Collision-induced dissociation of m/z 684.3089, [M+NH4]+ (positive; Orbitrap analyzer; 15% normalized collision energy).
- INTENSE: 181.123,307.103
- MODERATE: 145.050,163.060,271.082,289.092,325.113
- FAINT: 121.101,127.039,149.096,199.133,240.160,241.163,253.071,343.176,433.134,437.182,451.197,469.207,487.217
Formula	C29H46O17
Fragments	307.103 C12H19O9+, 289.092 C12H17O8+, 271.082 C12H15O7+, 181.123 C11H17O2+, 163.060 C6H11O5+
Class	Lipids and lipid-like molecules / Saccharolipids
Smiles	C=CC(C)(CCC=C(C)C(=O)OC)OC1OC(COC(=O)CC(C)(O)CC(=O)O)C(OC2OC(CO)C(O)C(O)C2O)C(O)C1O
